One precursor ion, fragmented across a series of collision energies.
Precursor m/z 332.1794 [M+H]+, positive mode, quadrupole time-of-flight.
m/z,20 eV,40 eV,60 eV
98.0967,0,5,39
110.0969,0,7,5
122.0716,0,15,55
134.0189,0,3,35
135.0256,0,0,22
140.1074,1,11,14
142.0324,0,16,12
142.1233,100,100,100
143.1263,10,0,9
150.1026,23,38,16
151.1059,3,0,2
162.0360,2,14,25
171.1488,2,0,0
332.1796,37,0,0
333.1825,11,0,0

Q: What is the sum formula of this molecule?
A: C18H25N3OS
Q: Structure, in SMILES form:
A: OCCN1CCC(CNCc2nc(-c3ccccc3)cs2)CC1
Q: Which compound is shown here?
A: 2-[4-({[(4-phenyl-1,3-thiazol-2-yl)methyl]amino}methyl)piperidin-1-yl]ethan-1-ol
